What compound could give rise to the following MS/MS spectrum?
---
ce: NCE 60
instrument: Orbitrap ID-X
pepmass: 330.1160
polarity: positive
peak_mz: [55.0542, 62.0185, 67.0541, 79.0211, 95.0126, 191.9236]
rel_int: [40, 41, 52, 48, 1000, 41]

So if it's [M+H-H2O]+, the molecule itself is 330.1160 + 17.0033 = 347.1193 Da.
Searched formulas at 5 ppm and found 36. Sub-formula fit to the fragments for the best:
C18H21NO4S +0.5 ppm, 97%
C12H27Cl2N3O2S -2.3 ppm, 97%
C15H22FNO5S -2.8 ppm, 97%
C13H22ClN5O2S +2.9 ppm, 97%
Equal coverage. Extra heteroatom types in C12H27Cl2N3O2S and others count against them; C18H21NO4S stands (+0.5 ppm, RDBE 9).
Fragment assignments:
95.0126 C5H3O2+, loss of C13H17NOS
67.0541 C5H7+, loss of C13H13NO3S
55.0542 C4H7+, loss of C14H13NO3S
Rough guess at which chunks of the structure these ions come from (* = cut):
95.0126 *C(=O)c1ccco1
67.0541 *C(*)C(C)(C)C
55.0542 *C(C)(C)C
Confirmed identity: CaCCinh-A01, C18H21NO4S, CC(C)(C)C1CCc2c(sc(NC(=O)c3ccco3)c2C(=O)O)C1
